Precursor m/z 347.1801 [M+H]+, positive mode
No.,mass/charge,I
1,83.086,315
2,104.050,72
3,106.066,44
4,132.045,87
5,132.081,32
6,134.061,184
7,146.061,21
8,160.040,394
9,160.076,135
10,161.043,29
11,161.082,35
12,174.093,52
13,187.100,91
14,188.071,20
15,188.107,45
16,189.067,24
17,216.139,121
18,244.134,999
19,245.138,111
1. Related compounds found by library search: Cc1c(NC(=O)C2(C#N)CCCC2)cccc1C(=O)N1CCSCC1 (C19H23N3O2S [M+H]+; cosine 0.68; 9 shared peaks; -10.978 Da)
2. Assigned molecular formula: C19H26N2O2S
3. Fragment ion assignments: 244.134 C15H18NO2+; 160.076 C10H10NO+; 160.040 C9H6NO2+; 134.061 C8H8NO+; 83.086 C6H11+
4. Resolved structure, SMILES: C=CC(C)(CC)C(=O)Nc1cccc(C(=O)N2CCSCC2)c1C
5. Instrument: Bruker timsTOF Pro 2
6. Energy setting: 40 eV
7. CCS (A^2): 187.5
